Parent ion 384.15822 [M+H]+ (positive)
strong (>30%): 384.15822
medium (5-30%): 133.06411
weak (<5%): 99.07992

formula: C20H22ClN5O
precursor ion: C20H23ClN5O+
groups: amide; benzene ring; pyridine; aryl chloride
smiles: CCc1ccc(C(=O)N2CCCN(c3nnc4ccc(Cl)cn34)CC2)cc1
name: 1-{6-CHLORO-[1,2,4]TRIAZOLO[4,3-A]PYRIDIN-3-YL}-4-(4-ETHYLBENZOYL)-1,4-DIAZEPANE
instrument: Orbitrap ID-X
collision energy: 20% (normalized)
